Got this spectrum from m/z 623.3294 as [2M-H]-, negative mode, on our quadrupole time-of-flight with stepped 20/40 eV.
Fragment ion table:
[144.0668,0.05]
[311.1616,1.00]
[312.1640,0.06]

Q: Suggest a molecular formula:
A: C15H24N2O5
Q: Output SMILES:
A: CC(=O)NC(C(=O)N1CCC(O)(C(=O)O)CC1)C1CCCC1
